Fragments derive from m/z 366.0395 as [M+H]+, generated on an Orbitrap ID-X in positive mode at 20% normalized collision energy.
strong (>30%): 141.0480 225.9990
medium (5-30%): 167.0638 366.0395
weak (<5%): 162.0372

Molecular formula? C15H15N3O2S3. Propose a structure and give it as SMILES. Cc1cc(C)nc(SCCS(=O)(=O)c2nc3ccccc3s2)n1.
